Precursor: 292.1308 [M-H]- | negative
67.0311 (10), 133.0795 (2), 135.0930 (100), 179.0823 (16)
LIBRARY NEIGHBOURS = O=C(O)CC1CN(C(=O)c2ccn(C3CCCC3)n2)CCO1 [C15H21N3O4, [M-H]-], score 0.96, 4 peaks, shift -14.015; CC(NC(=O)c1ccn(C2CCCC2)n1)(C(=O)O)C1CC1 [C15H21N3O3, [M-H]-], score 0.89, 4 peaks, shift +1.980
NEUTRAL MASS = 293.1376
CANDIDATE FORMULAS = C14H25ClFNS (+0.2 ppm), C14H19N3O4 (+1.8 ppm), C9H19F4N3O3 (+6.2 ppm); 20 CHNOPSFCl formulas within 10 ppm
FORMULA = C14H19N3O4
FRAGMENTS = 179.0823 C9H11N2O2-, 135.0930 C8H11N2-, 67.0311 C3H3N2-
RDBE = 7
SMILES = O=C(O)C1COCCN1C(=O)c1ccn(C2CCCC2)n1
INSTRUMENT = Bruker timsTOF Pro 2
COLLISION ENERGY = 40 eV
CCS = 174.3
